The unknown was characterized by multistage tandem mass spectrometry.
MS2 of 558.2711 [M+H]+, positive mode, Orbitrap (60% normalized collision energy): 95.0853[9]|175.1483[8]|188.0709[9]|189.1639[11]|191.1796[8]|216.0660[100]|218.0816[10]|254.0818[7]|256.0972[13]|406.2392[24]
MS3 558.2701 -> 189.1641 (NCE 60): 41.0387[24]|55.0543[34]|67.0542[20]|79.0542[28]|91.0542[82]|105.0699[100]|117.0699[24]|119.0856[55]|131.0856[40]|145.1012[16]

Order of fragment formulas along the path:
C30H40NO9+ -(C16H19NO9)-> C14H21+
Write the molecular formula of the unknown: C30H39NO9. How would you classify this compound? Carboxylic acids and derivatives / Amino acids, peptides, and analogues. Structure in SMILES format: CC(=O)OC1CCC2(C)C(CCC(C)C23Cc2c(O)cc4c(c2O3)CN(C(CCC(=O)O)C(=O)O)C4=O)C1(C)C.
